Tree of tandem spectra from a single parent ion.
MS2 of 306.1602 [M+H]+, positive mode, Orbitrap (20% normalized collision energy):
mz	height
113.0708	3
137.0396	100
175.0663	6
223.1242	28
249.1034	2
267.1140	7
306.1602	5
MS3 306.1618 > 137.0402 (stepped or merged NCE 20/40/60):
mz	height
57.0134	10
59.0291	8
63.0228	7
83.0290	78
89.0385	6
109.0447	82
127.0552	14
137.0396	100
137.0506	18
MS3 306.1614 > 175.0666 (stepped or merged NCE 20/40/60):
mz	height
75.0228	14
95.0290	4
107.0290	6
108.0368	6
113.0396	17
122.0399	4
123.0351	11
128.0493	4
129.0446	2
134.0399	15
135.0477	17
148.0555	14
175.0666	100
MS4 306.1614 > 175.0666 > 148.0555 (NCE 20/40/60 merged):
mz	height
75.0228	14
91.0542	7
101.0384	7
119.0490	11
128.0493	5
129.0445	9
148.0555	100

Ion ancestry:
C16H21FN3O2+ -(C8H15N3O)-> C8H6FO+
C16H21FN3O2+ -(C6H13NO2)-> C10H8FN2+ -(CHN)-> C9H7FN+
Question: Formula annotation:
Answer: C16H20FN3O2
Question: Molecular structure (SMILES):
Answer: Cc1ccc(C(=O)N2CCN(C(=O)NC3CC3)CC2)cc1F
Question: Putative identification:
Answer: N-cyclopropyl-4-(3-fluoro-4-methylbenzoyl)piperazine-1-carboxamide
